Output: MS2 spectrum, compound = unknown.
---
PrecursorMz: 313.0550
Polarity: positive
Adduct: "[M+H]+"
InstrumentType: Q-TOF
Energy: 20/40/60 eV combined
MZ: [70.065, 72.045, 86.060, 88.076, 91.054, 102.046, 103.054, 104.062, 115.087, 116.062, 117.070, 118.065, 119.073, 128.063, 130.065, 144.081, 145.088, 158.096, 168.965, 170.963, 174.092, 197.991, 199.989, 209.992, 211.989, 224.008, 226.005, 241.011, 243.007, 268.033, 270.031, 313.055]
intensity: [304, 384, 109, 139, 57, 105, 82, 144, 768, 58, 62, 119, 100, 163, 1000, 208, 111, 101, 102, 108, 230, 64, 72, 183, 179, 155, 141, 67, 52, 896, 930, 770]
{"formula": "C13H17BrN2O2", "groups": "amide, tertiary amine, benzene ring, morpholine, aryl bromide", "smiles": "CC(C(N)=O)N1CCOC(c2ccccc2Br)C1"}
